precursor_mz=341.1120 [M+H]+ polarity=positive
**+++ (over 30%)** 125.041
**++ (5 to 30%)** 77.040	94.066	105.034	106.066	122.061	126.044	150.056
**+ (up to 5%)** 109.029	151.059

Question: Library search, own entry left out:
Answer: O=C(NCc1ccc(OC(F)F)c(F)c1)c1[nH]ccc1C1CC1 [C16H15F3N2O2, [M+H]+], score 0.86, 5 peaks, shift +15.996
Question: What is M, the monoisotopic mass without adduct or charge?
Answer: 340.1035
Question: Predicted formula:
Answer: C16H15F3N2O3
Question: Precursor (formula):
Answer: C16H16F3N2O3+
Question: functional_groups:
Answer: amide, benzene ring, pyridine, aryl fluoride
Question: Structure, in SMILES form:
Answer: Cc1cc(=O)c(C(=O)NCc2ccc(OC(F)F)c(F)c2)cn1C
Question: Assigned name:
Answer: N-{[4-(difluoromethoxy)-3-fluorophenyl]methyl}-1,6-dimethyl-4-oxo-1,4-dihydropyridine-3-carboxamide
Question: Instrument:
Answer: Bruker timsTOF Pro 2
Question: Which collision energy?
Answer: 60 eV
Question: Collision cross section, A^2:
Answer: 181.2
